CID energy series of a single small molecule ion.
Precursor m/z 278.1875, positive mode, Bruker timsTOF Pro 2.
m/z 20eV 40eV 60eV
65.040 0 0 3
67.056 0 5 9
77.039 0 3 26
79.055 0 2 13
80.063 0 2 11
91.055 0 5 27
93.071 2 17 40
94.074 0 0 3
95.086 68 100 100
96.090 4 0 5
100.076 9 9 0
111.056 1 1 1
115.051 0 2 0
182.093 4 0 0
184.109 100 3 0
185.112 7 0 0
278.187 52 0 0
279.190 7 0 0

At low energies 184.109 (C8H14N3O2+) dominates the spectrum; 95.086 (C7H11+) does so at high energies.
{"adduct": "[M+H]+", "fragments": "184.109 C8H14N3O2+; 95.086 C7H11+; 93.071 C7H9+; 91.055 C7H7+; 80.063 C6H8+; 79.055 C6H7+; 77.039 C6H5+", "formula": "C15H23N3O2", "smiles": "Cc1noc(C2CN(CC3=CCCCC3)CC(C)O2)n1"}
